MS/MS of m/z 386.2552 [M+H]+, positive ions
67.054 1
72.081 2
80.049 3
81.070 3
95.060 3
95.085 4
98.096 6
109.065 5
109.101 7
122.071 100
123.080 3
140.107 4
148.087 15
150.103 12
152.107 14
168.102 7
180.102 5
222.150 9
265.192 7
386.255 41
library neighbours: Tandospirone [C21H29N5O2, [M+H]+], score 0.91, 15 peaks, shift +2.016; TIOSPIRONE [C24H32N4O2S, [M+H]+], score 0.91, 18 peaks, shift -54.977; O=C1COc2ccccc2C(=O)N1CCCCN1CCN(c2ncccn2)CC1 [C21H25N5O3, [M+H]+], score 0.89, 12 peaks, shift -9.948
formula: C21H31N5O2
class: Piperazines
smiles: O=C1CC2(CCCC2)CC(=O)N1CCCCN1CCN(c2ncccn2)CC1
name: buspirone
instrument: Orbitrap ID-X
collision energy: NCE 20/45/60 merged
